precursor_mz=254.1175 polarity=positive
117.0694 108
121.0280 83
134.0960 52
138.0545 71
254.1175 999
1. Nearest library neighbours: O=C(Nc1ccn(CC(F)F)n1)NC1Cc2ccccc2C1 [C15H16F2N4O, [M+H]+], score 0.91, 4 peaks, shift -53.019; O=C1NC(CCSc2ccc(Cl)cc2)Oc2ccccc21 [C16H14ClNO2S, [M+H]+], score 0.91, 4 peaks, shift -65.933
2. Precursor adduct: [M+H]+
3. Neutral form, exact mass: 253.1103
4. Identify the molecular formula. C16H15NO2
5. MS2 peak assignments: 138.0545 C7H8NO2+; 121.0280 C7H5O2+; 117.0694 C9H9+
6. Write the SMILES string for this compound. C1(Cc2ccccc2)COC(c2ccccc2O)=N1
7. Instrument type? Orbitrap ID-X
8. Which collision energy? NCE 20%
